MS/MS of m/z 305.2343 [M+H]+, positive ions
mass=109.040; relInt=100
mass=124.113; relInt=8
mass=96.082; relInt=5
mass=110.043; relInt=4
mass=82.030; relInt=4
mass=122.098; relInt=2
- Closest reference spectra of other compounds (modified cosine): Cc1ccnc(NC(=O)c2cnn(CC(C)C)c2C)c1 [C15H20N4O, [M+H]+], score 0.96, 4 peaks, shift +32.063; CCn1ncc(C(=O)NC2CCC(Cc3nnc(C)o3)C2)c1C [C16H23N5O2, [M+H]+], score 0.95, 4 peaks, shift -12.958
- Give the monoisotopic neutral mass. 304.2263
- Formulas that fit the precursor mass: C17H28N4O (+2.3 ppm), C17H36S2 (+3.9 ppm), C10H25FN10 (+7.4 ppm); 8 CHNOPSFCl formulas within 10 ppm
- Deduce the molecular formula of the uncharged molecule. C17H28N4O
- Annotate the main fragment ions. 124.113 C8H14N+, 109.040 C5H5N2O+, 96.082 C6H10N+, 82.030 C4H4NO+
- Neutral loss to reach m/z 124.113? C9H15N3O
- What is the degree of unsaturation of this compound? 6
- SMILES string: C1CCC2C(NC(=O)c3cnn(C(C)(C)C)c3C)CCN2C1
- MS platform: Bruker timsTOF Pro 2
- Energy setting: 60 eV
- Collision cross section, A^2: 184.6
